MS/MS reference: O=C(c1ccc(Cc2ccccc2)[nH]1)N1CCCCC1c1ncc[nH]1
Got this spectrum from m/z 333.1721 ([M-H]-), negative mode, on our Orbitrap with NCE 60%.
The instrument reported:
ProductMz: 150.1030 156.0812 41.9981 106.0531 181.0763 133.0766 148.0874 67.0296 199.0871 121.0766 117.0453 80.0375
Abund: 100 82 38 37 7 6 6 6 6 5 4 4
ion: [C8H12N3-] [C11H10N-] [CNO-] [C6H6N2-] [C12H9N2-] [C8H9N2-] [C8H10N3-] [C3H3N2-] [C12H11N2O-] [C7H9N2-] [C7H5N2-] [C4H4N2-]
